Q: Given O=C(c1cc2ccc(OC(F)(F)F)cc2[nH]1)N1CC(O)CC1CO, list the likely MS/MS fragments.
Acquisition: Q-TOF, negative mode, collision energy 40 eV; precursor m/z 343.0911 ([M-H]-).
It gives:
strong (>30%): 200.033 [C9H5F3NO-]
medium (5-30%): 84.990 [CF3O-] 134.041 199.025 [C9H4F3NO-] 244.022 257.055 [C11H8F3N2O2-] 279.075 [C14H10F3N2O-] 285.049 [C12H8F3N2O3-] 295.070 [C14H10F3N2O2-] 307.071 [C15H10F3N2O2-] 313.081 [C14H12F3N2O3-] 343.089 [C15H14F3N2O4-]
CCS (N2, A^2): 183.5
